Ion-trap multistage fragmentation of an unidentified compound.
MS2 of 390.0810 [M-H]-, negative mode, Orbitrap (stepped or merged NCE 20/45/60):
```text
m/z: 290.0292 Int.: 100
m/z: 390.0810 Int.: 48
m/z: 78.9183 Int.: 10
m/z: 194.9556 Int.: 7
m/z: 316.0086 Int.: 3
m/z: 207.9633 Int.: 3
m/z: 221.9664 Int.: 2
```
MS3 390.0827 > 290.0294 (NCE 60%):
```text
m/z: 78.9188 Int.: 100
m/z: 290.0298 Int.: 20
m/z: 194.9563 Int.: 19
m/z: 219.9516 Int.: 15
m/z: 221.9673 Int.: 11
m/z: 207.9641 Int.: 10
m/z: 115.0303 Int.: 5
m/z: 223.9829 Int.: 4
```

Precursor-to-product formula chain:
C18H21BrN3O2- -(C5H8O2)-> C13H13BrN3-
- what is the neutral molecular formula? C18H22BrN3O2
- Structure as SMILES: CC(C)(C)OC(=O)N1C2CCC(C2)C1c1nc2ccc(Br)cc2[nH]1
